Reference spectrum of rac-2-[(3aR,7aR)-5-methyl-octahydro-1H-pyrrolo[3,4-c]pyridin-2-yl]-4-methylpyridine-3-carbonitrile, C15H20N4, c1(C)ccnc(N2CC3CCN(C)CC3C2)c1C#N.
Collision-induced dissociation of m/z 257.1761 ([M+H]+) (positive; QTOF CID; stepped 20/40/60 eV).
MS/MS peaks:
(77.0388) 3 <C6H5+>,
(79.0545) 3 <C6H7+>,
(90.0340) 4 <C6H4N+>,
(94.0656) 3 <C6H8N+>,
(108.0810) 3 <C7H10N+>,
(109.0883) 2 <C7H11N+>,
(110.0965) 3 <C7H12N+>,
(117.0450) 9 <C7H5N2+>,
(119.0606) 5 <C7H7N2+>,
(124.1123) 4 <C8H14N+>,
(134.0713) 5 <C7H8N3+>,
(146.0717) 30 <C8H8N3+>,
(197.0967) 3 <C12H11N3+>,
(212.1186) 10 <C13H14N3+>,
(214.1342) 8 <C13H16N3+>,
(257.1767) 100 <C15H21N4+>
CCS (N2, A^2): 156.2
